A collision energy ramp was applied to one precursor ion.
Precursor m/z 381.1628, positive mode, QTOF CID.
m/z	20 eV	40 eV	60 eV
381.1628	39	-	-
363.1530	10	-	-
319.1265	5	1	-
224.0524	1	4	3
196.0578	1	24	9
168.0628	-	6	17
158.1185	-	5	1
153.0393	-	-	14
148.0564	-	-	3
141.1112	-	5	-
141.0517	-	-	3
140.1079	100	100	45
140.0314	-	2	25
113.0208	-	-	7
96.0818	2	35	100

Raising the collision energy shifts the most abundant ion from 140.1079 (C8H14NO+) to 96.0818 (C6H10N+).
adduct: [M+H]+
formula: C19H22F2N2O4
smiles: O=C(O)CCC1CCCN(C(=O)C2CCN(c3cc(F)cc(F)c3)C2=O)C1
